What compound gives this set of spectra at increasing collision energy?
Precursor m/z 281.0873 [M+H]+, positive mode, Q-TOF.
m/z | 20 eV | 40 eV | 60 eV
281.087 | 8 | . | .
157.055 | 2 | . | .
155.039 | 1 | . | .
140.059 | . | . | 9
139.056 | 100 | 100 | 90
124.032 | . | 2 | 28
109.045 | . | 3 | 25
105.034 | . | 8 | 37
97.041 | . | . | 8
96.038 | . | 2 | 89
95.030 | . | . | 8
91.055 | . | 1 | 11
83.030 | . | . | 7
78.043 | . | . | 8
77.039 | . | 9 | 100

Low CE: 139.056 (C8H8FO+) most intense. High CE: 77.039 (C6H5+) most intense.
1. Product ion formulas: 139.056 C8H8FO+, 109.045 C7H6F+, 105.034 C7H5O+, 96.038 C6H5F+, 91.055 C7H7+, 77.039 C6H5+
2. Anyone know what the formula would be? C12H13FN4OS
3. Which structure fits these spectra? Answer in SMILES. COc1ccc(CSc2nc(N)cc(N)n2)cc1F
4. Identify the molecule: 2-{[(3-fluoro-4-methoxyphenyl)methyl]sulfanyl}pyrimidine-4,6-diamine
